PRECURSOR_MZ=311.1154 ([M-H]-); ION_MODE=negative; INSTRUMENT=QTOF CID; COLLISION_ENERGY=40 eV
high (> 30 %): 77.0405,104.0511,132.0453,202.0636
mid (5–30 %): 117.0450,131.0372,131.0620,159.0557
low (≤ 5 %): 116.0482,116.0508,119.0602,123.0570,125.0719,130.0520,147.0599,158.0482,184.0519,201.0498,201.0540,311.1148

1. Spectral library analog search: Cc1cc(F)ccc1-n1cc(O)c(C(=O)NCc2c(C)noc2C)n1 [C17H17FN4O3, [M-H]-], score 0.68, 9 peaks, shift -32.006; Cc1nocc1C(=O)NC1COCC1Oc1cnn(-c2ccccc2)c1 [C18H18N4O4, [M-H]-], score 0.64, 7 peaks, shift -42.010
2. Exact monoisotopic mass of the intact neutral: 312.1222
3. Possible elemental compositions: C16H16N4O3 (+1.4 ppm), C12H20F3N2O2P (+3.9 ppm), C11H25ClN4S2 (+5.6 ppm); 40 CHNOPSFCl formulas within 10 ppm
4. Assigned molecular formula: C16H16N4O3
5. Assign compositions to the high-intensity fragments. 202.0636 C10H8N3O2-, 159.0557 C9H7N2O-, 158.0482 C9H6N2O-, 131.0620 C8H7N2-, 125.0719 C6H9N2O-, 123.0570 C6H7N2O-, 77.0405 C6H5-
6. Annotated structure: Cc1noc(C)c1CNC(=O)c1nn(-c2ccccc2)cc1O
